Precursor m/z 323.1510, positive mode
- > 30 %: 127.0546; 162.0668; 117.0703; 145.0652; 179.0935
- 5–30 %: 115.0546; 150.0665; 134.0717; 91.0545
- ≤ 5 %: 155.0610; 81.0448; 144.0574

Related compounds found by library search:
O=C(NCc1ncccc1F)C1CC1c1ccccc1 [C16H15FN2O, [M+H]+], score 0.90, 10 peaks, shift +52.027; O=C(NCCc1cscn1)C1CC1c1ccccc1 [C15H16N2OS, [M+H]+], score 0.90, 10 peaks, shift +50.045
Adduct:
[M+H]+
Mass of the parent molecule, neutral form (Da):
322.1430
Determine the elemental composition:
C18H18N4O2
Which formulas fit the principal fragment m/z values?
179.0935 C8H11N4O+; 162.0668 C8H8N3O+; 150.0665 C7H8N3O+; 145.0652 C10H9O+; 134.0717 C7H8N3+; 127.0546 C10H7+; 117.0703 C9H9+; 115.0546 C9H7+
Which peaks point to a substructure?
91.0545 = benzyl/tropylium
Annotated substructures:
amide; benzene ring; furan
Structure, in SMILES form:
O=C(NCCc1nnc(-c2ccco2)[nH]1)C1CC1c1ccccc1
Instrument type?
Bruker timsTOF Pro 2
CE:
40 eV
Collision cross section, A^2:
182.1
